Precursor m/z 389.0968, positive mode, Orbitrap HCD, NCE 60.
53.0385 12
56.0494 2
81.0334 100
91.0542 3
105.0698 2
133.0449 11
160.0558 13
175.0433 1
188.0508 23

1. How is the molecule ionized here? [M+H]+
2. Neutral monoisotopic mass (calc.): 388.0893
3. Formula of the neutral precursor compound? C19H17FN2O4S
4. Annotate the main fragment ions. 188.0508 C11H7FNO+, 160.0558 C10H7FN+, 81.0334 C5H5O+, 53.0385 C4H5+
5. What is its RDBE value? 12
6. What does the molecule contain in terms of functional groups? amide; sulfone; benzene ring; furan; aryl fluoride
7. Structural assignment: O=C(c1cc(-c2ccc(F)cc2)c[nH]1)N1CC(S(=O)(=O)Cc2ccco2)C1
